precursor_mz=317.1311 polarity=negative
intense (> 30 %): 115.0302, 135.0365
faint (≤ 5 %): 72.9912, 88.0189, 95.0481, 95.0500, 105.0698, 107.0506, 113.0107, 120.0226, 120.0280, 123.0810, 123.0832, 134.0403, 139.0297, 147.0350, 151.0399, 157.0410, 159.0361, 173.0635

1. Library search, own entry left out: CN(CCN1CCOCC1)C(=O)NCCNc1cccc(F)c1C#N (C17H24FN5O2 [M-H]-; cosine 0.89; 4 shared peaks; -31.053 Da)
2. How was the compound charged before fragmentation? [M-H]-
3. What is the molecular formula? C17H19FN2O3
4. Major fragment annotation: 135.0365 C7H4FN2-; 123.0810 C8H11O-; 115.0302 C7H3N2-
5. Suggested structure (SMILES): N#Cc1c(F)cccc1N1CCC(C2CCC(C(=O)O)O2)CC1
6. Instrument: Bruker timsTOF Pro 2
7. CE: 60 eV
8. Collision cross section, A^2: 176.4
